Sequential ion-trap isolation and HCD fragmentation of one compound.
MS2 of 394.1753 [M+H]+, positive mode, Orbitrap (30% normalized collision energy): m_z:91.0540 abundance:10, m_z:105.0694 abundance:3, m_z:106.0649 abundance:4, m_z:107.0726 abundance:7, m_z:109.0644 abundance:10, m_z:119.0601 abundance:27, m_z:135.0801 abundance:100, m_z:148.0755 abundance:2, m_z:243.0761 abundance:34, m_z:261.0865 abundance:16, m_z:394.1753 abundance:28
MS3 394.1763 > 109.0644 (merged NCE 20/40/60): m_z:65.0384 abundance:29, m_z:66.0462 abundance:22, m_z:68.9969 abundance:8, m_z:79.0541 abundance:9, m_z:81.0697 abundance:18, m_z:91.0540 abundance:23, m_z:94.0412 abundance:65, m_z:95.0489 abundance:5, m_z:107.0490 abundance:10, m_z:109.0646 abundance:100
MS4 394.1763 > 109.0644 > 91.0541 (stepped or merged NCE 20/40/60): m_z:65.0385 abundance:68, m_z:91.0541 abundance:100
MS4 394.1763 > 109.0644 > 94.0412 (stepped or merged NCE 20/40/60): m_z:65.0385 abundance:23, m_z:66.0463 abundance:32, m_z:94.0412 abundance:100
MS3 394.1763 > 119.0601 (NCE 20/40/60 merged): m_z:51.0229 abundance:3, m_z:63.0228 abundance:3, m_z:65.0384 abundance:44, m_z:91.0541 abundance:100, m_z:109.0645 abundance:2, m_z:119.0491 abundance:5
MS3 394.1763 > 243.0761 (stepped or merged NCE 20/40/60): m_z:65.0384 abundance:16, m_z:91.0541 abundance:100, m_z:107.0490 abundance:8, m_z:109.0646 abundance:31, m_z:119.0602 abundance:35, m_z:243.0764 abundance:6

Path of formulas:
C22H24N3O4+ -(C15H15N3O3)-> C7H9O+ -(H2O)-> C7H7+
C22H24N3O4+ -(C15H15N3O3)-> C7H9O+ -(CH3)-> C6H6O+
C22H24N3O4+ -(C9H13NO)-> C13H11N2O3+
Q: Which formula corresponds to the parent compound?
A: C22H23N3O4
Q: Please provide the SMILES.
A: COc1ccccc1CCNC(=O)c1nn(-c2ccccc2C)c(=O)cc1OC
